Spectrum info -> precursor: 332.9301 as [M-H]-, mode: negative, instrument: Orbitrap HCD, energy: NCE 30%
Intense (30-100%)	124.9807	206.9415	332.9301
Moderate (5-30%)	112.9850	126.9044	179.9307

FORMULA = C8H7IN4OS
SMILES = Cn1ncc(I)c1C(=O)Nc1nccs1
